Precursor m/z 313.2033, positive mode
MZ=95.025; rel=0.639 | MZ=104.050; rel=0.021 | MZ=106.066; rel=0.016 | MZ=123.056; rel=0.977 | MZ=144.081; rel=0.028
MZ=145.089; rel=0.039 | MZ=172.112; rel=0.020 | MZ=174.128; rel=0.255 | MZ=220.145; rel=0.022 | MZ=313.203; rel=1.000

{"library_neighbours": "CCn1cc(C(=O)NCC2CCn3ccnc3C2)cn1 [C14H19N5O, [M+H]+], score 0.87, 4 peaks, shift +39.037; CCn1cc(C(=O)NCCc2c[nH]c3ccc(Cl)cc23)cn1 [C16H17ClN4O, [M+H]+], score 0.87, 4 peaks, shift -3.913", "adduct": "[M+H]+", "neutral_mass": "312.1950", "formula": "C18H24N4O", "groups": "amide, aniline nitrogen, benzene ring, piperidine, pyrazole", "smiles": "CCn1cc(C(=O)NCC2CCN(c3ccccc3)CC2)cn1", "instrument": "Bruker timsTOF Pro 2", "collision_energy": "stepped 20/40/60 eV", "ccs": "177.1"}
